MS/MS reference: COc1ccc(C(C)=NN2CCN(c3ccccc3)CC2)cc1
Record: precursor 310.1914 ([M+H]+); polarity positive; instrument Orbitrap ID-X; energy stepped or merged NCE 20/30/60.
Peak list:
strong (>30%): 56.0492 120.0804 161.1071
medium (5-30%): 95.0487 105.0695 148.0754 162.1150 310.1918
weak (<5%): 104.0491 105.0443 132.0805 134.0961
